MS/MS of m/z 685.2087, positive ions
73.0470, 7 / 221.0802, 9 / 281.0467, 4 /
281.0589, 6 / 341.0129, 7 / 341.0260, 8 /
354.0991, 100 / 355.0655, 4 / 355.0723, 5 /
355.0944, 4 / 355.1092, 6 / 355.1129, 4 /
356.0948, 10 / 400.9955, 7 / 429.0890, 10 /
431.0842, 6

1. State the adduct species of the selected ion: [2M+Na]+
2. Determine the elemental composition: C15H17N5O2S
3. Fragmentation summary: 281.0467 C12H10N4NaOS+
4. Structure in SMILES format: Cc1nc2n(n1)CCCC2NS(=O)(=O)Cc1cccc(C#N)c1
5. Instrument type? Bruker timsTOF Pro 2
6. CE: 40 eV
7. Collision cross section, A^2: 237.7
